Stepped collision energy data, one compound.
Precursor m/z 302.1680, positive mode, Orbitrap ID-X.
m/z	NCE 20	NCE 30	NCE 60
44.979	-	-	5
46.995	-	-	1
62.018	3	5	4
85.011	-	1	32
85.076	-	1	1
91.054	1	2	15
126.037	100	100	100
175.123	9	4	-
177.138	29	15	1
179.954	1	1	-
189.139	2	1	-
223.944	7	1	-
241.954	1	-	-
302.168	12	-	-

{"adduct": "[M+H]+", "fragments": "177.138 C11H17N2+; 126.037 C6H8NS+; 91.054 C7H7+", "formula": "C17H23N3S", "smiles": "Cc1nc(C)c(CN2CCN(Cc3ccccc3)CC2)s1", "name": "1-benzyl-4-[(2,4-dimethyl-1,3-thiazol-5-yl)methyl]piperazine"}
